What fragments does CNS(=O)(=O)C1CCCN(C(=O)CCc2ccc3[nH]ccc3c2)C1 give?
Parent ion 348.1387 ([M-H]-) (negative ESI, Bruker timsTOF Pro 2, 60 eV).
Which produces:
93.9970 / 1.00 | 63.9631 / 0.30 | 64.9712 / 0.24 |
92.9891 / 0.16 | 177.0695 / 0.11 | 142.0656 / 0.08
